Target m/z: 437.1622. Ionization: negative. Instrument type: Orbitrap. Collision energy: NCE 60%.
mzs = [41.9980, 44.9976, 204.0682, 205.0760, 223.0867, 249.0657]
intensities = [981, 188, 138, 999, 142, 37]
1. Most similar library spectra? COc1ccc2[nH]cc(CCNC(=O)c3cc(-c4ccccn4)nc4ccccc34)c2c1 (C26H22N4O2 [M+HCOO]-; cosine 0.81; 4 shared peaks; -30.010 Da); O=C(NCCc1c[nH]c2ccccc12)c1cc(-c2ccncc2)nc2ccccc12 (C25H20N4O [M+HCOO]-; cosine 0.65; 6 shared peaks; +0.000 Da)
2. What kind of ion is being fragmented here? [M+HCOO]-
3. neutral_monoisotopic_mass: 392.1637
4. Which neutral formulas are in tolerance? C13H27ClF2N4O5 (+0.5 ppm), C25H20N4O (+0.7 ppm), C15H29N4O4PS (-1.8 ppm), C13H23F2N8O2P (-2.5 ppm), C20H20F4N4 (+4.0 ppm); 60 CHNOPSFCl formulas within 5 ppm
5. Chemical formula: C25H20N4O
6. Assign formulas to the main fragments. 41.9980 CNO-
7. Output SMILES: O=C(NCCc1c[nH]c2ccccc12)c1cc(-c2cccnc2)nc2ccccc12
